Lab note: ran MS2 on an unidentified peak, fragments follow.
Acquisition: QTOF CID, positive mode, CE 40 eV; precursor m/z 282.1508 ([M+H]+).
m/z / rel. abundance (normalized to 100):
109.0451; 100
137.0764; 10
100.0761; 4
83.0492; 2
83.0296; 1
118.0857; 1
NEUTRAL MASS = 281.1427
PRECURSOR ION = C15H21FNO3+
FORMULA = C15H20FNO3
RDBE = 6
GROUPS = carboxylic acid; amide; benzene ring; aryl fluoride
SMILES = CCC(C(=O)NC(C)C(C)C(=O)O)c1ccc(F)cc1
